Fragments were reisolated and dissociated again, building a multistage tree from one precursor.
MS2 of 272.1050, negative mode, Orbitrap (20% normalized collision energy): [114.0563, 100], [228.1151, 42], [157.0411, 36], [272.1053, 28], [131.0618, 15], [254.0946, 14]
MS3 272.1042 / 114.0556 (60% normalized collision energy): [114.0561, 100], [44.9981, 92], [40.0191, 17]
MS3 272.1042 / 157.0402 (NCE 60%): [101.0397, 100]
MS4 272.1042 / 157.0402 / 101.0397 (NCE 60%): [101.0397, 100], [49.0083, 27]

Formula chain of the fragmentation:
C14H14N3O3-, minus C9H6N2O gives C5H8NO2-
C14H14N3O3-, minus C5H9NO2 gives C9H5N2O-, minus CN2O gives C8H5-
adduct: [M-H]-
formula: C14H15N3O3
smiles: O=C(O)C1CCCN1C(=O)Cc1[nH]nc2ccccc12
